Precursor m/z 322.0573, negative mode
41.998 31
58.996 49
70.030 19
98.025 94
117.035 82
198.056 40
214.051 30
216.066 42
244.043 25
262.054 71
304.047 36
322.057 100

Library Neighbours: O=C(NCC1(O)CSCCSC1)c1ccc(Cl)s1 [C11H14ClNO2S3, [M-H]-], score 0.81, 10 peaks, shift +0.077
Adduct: [M-H]-
Formula: C15H17NO3S2
Fragments: 262.054 C13H12NO3S-, 216.066 C12H10NO3-, 117.035 C8H5O-, 98.025 C4H4NO2-, 58.996 C2H3S-
Diagnostic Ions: 41.998 = cyanate
Smiles: O=C(NCC1(O)CSCCSC1)c1cc2ccccc2o1
Instrument: Orbitrap ID-X, MSn scans merged into one pseudo-MS2
Collision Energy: merged NCE 20/30/40/60
